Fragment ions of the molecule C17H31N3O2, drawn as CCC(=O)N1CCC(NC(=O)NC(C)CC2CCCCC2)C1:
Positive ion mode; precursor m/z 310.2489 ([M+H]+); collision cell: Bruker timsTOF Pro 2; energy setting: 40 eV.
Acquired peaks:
Small peaks, 0-5%: [69.0703 83.0857 169.0971]
Mid-size peaks, 5-30%: [113.0710 126.0913]
Big peaks, 30-100%: [70.0654 87.0918 143.1183]
Collision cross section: 181.5
